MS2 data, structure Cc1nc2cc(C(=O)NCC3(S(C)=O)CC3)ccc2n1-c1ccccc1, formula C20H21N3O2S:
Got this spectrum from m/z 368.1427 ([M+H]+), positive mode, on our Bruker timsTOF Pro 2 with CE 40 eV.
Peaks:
166.066 4
167.073 3
207.092 13 C14H11N2+
208.099 11 C14H12N2+
235.087 100 C15H11N2O+
261.139 4
290.129 4 C18H16N3O+
304.144 6 C19H18N3O+
336.115 3 C19H18N3OS+
Collision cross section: 195.8
